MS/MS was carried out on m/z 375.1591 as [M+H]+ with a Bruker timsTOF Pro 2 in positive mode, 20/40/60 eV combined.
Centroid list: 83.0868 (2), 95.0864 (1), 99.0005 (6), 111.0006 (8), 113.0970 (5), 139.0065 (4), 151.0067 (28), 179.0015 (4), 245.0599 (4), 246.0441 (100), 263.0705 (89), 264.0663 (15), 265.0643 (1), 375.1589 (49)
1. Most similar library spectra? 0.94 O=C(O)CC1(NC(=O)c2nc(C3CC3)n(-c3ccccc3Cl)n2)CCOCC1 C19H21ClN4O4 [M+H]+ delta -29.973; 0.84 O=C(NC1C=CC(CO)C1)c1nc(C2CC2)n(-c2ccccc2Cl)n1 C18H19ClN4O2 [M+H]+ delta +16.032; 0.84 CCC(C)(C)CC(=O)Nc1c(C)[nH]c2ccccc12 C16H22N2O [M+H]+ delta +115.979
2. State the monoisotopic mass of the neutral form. 374.1510
3. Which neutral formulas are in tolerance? C19H23ClN4O2 (+2.3 ppm), C17H19FN6O3 (+4.2 ppm), C12H17F3N10O (-5.5 ppm), C20H18N6O2 (+7.2 ppm); 102 CHNOPSFCl formulas within 10 ppm
4. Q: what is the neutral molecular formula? C19H23ClN4O2
5. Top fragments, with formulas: 263.0705 C12H12ClN4O+; 246.0441 C12H9ClN3O+; 113.0970 C7H13O+; 111.0006 C6H4Cl+
6. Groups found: amide; benzene ring; aryl chloride
7. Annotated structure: CCCC1(NC(=O)c2nc(C3CC3)n(-c3ccccc3Cl)n2)CCOC1
8. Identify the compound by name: 1-(2-chlorophenyl)-5-cyclopropyl-N-(3-propyloxolan-3-yl)-1H-1,2,4-triazole-3-carboxamide
